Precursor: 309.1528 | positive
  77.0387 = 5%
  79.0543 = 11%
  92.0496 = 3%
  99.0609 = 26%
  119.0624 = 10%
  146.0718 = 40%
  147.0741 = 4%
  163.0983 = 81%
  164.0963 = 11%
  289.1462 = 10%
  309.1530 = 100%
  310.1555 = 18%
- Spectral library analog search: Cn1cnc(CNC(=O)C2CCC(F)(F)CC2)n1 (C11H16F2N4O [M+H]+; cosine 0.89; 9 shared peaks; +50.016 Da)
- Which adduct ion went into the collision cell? [M+H]+
- Formulas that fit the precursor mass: C10H16N10O2 (-0.8 ppm), C15H18F2N4O (+2.1 ppm), C9H20N6O6 (+3.5 ppm), C11H25N4O2PS (+6.3 ppm); 27 CHNOPSFCl formulas within 10 ppm
- Deduce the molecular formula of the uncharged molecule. C15H18F2N4O
- Which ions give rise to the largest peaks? 163.0983 C8H11N4+, 146.0718 C8H8N3+, 99.0609 C6H8F+
- Propose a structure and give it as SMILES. Cc1[nH]c2ncnc(NC(=O)C3CCC(F)(F)CC3)c2c1C
- MS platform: Bruker timsTOF Pro 2
- CE: 20/40/60 eV combined
- CCS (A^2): 171.5
